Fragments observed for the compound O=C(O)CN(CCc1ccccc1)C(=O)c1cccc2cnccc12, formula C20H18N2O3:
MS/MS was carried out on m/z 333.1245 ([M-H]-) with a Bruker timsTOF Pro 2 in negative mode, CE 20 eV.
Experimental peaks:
91.0559 44 C7H7-
128.0509 20 C9H6N-
169.0765 17 C11H9N2-
183.0562 23 C11H7N2O-
185.0722 43 C11H9N2O-
229.0608 15 C12H9N2O3-
229.0675 2
287.1200 36 C19H15N2O-
289.1350 100 C19H17N2O-
333.1250 58 C20H17N2O3-
Ion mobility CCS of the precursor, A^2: 186.0
